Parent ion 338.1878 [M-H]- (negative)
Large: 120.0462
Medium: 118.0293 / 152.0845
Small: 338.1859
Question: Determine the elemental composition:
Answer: C20H25N3O2
Question: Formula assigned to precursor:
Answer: C20H24N3O2-
Question: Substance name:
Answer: N-{3,4-dihydrospiro[1-benzopyran-2,1'-cyclopentan]-4-yl}-3-(1-methyl-1H-imidazol-5-yl)propanamide
Question: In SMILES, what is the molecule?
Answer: Cn1cncc1CCC(=O)NC1CC2(CCCC2)Oc2ccccc21
Question: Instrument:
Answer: Bruker timsTOF Pro 2
Question: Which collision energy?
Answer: 40 eV
Question: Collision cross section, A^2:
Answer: 188.1
